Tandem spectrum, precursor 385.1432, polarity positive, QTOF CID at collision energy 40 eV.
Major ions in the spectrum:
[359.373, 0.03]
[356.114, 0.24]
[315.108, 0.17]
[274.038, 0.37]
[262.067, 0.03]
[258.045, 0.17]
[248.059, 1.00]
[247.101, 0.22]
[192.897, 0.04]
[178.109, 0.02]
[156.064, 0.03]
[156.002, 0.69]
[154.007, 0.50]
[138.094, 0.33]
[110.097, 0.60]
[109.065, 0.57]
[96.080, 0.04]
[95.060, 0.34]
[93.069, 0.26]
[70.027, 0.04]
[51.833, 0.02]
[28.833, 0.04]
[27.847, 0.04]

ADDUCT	[M+H]+
FORMULA	C20H21ClN4O2
SMILES	O=C(Nc1cccnc1)c1ccc(NC(=O)C2CC23CCNCC3)cc1Cl
